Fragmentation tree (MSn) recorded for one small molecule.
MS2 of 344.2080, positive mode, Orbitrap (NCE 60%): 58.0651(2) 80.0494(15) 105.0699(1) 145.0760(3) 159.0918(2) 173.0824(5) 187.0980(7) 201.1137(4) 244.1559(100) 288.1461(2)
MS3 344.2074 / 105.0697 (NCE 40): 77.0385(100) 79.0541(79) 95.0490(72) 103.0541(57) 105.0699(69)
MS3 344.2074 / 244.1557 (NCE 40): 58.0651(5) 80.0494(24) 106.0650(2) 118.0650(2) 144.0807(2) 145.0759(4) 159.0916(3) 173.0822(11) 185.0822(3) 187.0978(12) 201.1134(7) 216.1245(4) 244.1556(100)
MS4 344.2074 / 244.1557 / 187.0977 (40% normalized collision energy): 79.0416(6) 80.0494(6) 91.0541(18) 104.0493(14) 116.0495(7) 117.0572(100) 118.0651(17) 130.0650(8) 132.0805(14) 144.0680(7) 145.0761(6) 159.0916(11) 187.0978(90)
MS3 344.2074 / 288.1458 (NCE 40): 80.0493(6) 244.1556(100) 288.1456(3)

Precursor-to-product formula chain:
C18H26N5O2+, minus C5H8O2 gives C13H18N5+, minus C3H7N gives C10H11N4+
C18H26N5O2+, minus C4H8 gives C14H18N5O2+
{"adduct": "[M+H]+", "formula": "C18H25N5O2", "smiles": "CC(C)(C)OC(=O)N1CCCN(c2cc(-c3ccncc3)[nH]n2)CC1"}
